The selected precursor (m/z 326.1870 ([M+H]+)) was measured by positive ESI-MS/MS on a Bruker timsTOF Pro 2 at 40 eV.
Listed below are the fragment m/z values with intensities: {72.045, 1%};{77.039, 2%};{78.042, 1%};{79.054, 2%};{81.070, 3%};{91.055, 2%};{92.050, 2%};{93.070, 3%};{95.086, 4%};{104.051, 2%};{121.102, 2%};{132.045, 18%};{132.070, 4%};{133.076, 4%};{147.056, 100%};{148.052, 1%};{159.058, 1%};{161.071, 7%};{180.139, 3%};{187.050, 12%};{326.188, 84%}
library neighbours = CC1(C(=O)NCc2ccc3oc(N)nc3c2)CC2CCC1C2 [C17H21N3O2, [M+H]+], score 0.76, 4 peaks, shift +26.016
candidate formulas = C19H23N3O2 (+2.1 ppm), C12H20FN9O (+6.9 ppm), C17H22F3N3 (+9.7 ppm); 27 CHNOPSFCl formulas within 10 ppm
formula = C19H23N3O2
fragments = 187.050 C10H7N2O2+; 161.071 C9H9N2O+; 147.056 C8H7N2O+; 133.076 C8H9N2+; 95.086 C7H11+
smiles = C12CCC(CC1CCNC(=O)Cn1ncc(=O)c3ccccc31)C2
name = N-(2-{bicyclo[2.2.1]heptan-2-yl}ethyl)-2-(4-oxo-1,4-dihydrocinnolin-1-yl)acetamide
